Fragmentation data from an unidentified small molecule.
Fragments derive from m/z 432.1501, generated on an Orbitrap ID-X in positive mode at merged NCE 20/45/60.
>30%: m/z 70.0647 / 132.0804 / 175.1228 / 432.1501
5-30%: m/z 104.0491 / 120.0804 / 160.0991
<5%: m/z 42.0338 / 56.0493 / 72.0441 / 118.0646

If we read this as [M+H]+, the neutral should be 432.1501 - 1.0073 = 431.1428 Da.
At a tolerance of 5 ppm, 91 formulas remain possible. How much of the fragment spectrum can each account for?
C14H21F4N5O6 +0.1 ppm, 100%
C18H16F3N9O -0.4 ppm, 100%
C13H22N9O6P -0.6 ppm, 100%
C20H19F6N3O -0.9 ppm, 100%
C14H22ClN9O5 -1.0 ppm, 100%
Fragment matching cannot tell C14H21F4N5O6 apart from C20H19F6N3O; the correct formula is C20H19F6N3O (-0.9 ppm, RDBE 10).
Fragments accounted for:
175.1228 C11H15N2+, loss of C9H5F6NO
160.0991 C10H12N2+, loss of C10H8F6NO
132.0804 C9H10N+, loss of C11H10F6N2O
120.0804 C8H10N+, loss of C12H10F6N2O
104.0491 C7H6N+, loss of C13H14F6N2O
70.0647 C4H8N+, loss of C16H12F6N2O
56.0493 C3H6N+, loss of C17H14F6N2O
Structural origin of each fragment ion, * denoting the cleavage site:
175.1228 *CN1CCN(c2ccccc2)CC1
160.0991 *N1CCN(c2ccccc2)CC1
Match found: C20H19F6N3O / O=C(CN1CCN(c2ccccc2)CC1)Nc1cc(C(F)(F)F)cc(C(F)(F)F)c1
